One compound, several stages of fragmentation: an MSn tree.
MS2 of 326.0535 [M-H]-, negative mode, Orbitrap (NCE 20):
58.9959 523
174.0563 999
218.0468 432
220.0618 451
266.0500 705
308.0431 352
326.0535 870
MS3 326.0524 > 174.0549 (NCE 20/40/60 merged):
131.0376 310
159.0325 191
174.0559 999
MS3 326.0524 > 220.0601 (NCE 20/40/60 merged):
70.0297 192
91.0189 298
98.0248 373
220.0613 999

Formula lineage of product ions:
C14H16NO4S2- -(C4H8O2S2)-> C10H8NO2-
C14H16NO4S2- -(C3H6S2)-> C11H10NO4-
- MolecularFormula: C14H17NO4S2
- Output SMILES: O=C(NCC1(O)CSCCSC1)c1ccc2c(c1)OCO2
